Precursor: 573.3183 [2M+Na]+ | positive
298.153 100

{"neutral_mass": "275.1634", "formula": "C15H21N3O2", "instrument": "Bruker timsTOF Pro 2", "collision_energy": "40 eV", "ccs": "240.4"}
